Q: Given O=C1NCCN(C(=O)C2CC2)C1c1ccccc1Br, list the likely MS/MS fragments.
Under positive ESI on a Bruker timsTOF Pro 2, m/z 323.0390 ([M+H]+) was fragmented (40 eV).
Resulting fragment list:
strong (>30%): 112.0766
medium (5-30%): 69.0339 183.9752
weak (<5%): 227.0189
